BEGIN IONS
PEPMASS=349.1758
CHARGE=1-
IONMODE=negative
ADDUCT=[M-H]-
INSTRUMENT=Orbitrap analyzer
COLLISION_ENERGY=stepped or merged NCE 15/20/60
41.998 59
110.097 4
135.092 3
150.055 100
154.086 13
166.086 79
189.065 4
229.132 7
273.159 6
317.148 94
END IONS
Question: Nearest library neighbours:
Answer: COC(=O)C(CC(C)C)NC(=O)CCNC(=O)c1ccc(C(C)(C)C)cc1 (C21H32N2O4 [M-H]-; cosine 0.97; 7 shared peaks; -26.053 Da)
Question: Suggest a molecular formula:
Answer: C18H26N2O5
Question: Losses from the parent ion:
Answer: CH4O (methanol) to 317.148
Question: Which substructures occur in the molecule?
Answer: ester, amide, methoxy, benzene ring
Question: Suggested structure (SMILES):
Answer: COC(=O)C(CC(C)C)NC(=O)CCNC(=O)c1ccc(OC)cc1
